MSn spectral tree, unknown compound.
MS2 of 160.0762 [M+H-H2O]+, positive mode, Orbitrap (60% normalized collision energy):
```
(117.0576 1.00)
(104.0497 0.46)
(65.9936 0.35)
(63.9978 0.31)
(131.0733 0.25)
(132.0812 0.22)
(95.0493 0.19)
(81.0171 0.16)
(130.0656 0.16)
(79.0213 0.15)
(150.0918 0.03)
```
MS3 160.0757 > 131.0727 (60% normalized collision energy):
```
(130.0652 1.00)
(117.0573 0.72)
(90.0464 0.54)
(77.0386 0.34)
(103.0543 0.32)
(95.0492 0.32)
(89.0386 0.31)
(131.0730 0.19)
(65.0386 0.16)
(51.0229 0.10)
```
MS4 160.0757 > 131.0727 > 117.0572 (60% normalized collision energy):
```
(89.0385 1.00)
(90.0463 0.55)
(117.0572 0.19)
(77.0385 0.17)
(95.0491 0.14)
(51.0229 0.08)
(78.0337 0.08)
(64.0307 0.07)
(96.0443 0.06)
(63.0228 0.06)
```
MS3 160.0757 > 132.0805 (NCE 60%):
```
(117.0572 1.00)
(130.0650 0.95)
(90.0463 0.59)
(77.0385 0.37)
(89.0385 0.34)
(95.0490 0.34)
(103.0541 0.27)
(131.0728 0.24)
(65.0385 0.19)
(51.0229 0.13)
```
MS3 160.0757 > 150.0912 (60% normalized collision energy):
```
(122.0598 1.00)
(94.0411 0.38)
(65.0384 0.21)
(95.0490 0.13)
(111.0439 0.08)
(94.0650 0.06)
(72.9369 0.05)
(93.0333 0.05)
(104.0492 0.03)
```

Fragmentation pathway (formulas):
C10H10NO+ -(CHO)-> C9H9N+ -(CH2)-> C8H7N+
C10H10NO+ -(CO)-> C9H10N+
Formula: C10H11NO2
Smiles: O=C(O)c1ccc2c(c1)CCCN2
